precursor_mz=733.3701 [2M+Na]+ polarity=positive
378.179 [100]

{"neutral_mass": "355.1896", "formula": "C20H25N3O3", "fragments": "378.179 C20H25N3NaO3+", "instrument": "Bruker timsTOF Pro 2", "collision_energy": "stepped 20/40/60 eV", "ccs": "281.9"}
